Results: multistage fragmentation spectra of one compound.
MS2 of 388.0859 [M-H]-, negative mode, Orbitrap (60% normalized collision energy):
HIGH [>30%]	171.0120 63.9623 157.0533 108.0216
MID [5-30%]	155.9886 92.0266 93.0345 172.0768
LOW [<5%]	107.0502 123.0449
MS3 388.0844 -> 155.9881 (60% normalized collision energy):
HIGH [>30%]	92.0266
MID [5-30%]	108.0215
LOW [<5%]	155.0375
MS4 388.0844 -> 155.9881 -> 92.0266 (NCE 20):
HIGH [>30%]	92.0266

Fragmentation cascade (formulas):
C19H18NO6S- -(C13H14NO3)-> C6H4O3S- -(O2S)-> C6H4O-
What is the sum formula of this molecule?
C19H19NO6S
Chemotaxonomic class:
Indoles and derivatives / Indolyl carboxylic acids and derivatives
Identity:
Indeglitazar
Which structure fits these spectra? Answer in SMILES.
COc1ccc(S(=O)(=O)n2cc(CCC(=O)O)c3cc(OC)ccc32)cc1
